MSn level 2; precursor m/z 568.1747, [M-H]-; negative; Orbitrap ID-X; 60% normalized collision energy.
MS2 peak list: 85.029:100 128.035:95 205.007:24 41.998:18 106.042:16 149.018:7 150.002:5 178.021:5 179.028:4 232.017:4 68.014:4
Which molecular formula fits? C28H31N3O8S
Predicted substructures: carboxylic acid, methoxy, benzene ring, thiophene, pyrimidine
Deduced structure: o1ccnc1-c1sc2c(c1C)c(=O)n(C(C)(C)C(=O)O)c(=O)n2CC(OC1CCOCC1)c1ccccc1OC
State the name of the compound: Firsocostat
